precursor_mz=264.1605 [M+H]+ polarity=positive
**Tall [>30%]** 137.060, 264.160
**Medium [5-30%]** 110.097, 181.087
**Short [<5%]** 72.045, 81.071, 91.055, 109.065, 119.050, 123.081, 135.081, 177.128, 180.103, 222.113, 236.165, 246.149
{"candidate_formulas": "C12H22FNO4 (-0.2 ppm), C8H21N7OS (+1.5 ppm), C15H21NO3 (+4.1 ppm), C10H19F2N5O (-9.7 ppm); 10 CHNOPSFCl formulas within 10 ppm", "formula": "C15H21NO3", "smiles": "CC(C)c1ccoc1C(=O)N1CCOC(C2CC2)C1", "instrument": "Bruker timsTOF Pro 2", "collision_energy": "20 eV", "ccs": "161.9"}
